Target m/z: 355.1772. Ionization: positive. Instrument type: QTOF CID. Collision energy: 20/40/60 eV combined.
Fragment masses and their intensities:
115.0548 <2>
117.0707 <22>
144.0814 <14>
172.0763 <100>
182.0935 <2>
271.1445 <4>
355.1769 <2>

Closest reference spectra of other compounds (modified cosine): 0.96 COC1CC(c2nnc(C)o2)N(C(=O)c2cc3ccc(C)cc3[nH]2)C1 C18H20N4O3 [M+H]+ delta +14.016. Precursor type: [M+H]+. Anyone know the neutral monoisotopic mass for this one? 354.1692. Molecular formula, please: C19H22N4O3. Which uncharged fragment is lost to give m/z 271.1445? C3H4N2O. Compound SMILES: COC1CC(c2nnc(C)o2)N(C(=O)c2cc3c(C)c(C)ccc3[nH]2)C1. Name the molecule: 2-[(2R,4S)-4-methoxy-2-(5-methyl-1,3,4-oxadiazol-2-yl)pyrrolidine-1-carbonyl]-4,5-dimethyl-1H-indole.
